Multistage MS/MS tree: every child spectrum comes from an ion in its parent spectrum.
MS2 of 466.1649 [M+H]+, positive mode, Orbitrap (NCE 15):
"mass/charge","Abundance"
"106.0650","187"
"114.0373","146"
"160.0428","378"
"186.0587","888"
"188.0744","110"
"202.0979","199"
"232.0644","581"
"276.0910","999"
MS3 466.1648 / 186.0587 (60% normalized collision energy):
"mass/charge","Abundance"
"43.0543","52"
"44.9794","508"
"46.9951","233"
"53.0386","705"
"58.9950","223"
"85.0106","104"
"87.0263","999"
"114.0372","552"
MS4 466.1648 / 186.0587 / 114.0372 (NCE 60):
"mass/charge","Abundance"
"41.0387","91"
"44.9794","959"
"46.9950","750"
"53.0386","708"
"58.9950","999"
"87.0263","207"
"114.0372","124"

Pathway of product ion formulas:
C21H28N3O7S+, minus C13H16N2O5 gives C8H12NO2S+, minus C3H4O2 gives C5H8NS+
1. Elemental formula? C21H27N3O7S
2. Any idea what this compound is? bacampicillin
3. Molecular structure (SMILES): CCOC(=O)OC(C)OC(=O)C1N2C(=O)C(NC(=O)C(N)c3ccccc3)C2SC1(C)C
